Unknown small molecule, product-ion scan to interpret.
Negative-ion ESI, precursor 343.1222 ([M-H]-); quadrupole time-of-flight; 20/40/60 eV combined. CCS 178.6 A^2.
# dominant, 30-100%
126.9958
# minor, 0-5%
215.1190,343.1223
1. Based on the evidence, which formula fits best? C19H21ClN2O2
2. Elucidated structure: OC(CNCCc1c[nH]c2ccccc12)COc1ccc(Cl)cc1
